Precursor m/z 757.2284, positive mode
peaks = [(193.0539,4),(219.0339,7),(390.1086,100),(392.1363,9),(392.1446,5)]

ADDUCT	[2M+Na]+
NEUTRAL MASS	367.1187
FORMULA	C18H22ClNO5
RDBE	8
INSTRUMENT	Bruker timsTOF Pro 2
COLLISION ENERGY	40 eV
CCS	258.1
